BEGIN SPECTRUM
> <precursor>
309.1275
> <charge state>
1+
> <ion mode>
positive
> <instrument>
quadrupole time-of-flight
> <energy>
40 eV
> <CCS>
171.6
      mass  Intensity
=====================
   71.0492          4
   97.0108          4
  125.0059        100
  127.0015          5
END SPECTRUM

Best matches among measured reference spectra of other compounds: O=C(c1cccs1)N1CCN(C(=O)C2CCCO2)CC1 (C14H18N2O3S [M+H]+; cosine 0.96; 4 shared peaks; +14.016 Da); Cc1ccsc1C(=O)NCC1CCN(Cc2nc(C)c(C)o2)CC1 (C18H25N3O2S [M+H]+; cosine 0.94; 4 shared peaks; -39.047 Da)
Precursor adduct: [M+H]+
Identify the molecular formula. C15H20N2O3S
Substructures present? amide; piperazine; thiophene
Any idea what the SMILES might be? Cc1ccc(C(=O)N2CCN(C(=O)C3CCCO3)CC2)s1
